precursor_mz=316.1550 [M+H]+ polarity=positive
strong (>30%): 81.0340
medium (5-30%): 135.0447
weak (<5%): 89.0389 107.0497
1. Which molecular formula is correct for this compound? C18H21NO4
2. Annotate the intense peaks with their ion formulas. 135.0447 C8H7O2+; 81.0340 C5H5O+
3. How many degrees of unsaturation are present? 9
4. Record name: N-[(furan-2-yl)methyl]-4-(hydroxymethyl)-N-[(oxolan-2-yl)methyl]benzamide
5. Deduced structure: O=C(c1ccc(CO)cc1)N(Cc1ccco1)CC1CCCO1
6. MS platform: Bruker timsTOF Pro 2
7. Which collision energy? 40 eV
8. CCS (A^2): 174.9
